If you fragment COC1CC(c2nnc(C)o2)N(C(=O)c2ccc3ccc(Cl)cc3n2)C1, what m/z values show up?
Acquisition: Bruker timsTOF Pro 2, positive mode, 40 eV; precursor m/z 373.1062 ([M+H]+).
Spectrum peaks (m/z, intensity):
162.011 100
190.006 10
289.074 7
180.022 6
CCS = 182.2
